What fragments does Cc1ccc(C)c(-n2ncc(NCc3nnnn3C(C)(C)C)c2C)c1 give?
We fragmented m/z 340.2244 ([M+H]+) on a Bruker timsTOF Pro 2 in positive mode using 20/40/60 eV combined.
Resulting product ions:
# +++ (above 30% of base peak)
214.135 [C13H16N3+] 340.225 [C18H26N7+]
# ++ (5-30%)
105.070 [C8H9+] 132.081 146.097 157.077 187.123 [C12H15N2+] 284.162 [C14H18N7+]
Collision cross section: 188.5
